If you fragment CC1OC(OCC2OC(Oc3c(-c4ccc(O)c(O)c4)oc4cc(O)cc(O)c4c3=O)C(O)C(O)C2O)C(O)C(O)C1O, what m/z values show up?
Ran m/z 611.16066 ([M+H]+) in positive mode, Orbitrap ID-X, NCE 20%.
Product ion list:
71.04862 5
85.02788 14
129.05399 9
288.09668 2
303.04974 100
